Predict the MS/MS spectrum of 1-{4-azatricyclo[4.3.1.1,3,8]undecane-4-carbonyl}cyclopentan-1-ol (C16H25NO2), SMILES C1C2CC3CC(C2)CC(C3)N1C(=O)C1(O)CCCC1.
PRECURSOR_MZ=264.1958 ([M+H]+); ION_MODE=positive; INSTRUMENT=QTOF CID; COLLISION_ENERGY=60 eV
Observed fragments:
Abundant [>30%]: [77.039 [C6H5+]	79.054 [C6H7+]	91.054	93.070 [C7H9+]	150.128 [C10H16N+]]
Less abundant [5-30%]: [67.054 [C5H7+]	69.070 [C5H9+]	81.070 [C6H9+]	94.067 [C6H8N+]	95.049 [C6H7O+]	105.070 [C8H9+]	107.086 [C8H11+]	108.082 [C7H10N+]	133.101 [C10H13+]	135.117 [C10H15+]	246.186 [C16H24NO+]]
